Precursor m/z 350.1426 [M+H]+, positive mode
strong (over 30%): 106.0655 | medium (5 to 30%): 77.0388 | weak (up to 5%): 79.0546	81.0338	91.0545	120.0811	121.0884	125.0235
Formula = C18H23NO4S
Fragments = 120.0811 C8H10N+, 106.0655 C7H8N+, 91.0545 C7H7+, 79.0546 C6H7+, 77.0388 C6H5+
Rdbe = 8
Smiles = CCOc1ccc(S(=O)(=O)N(CC)c2ccccc2)cc1OCC
Name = 3,4-diethoxy-N-ethyl-N-phenylbenzene-1-sulfonamide
Instrument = Bruker timsTOF Pro 2
Collision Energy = 60 eV
Ccs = 178.5
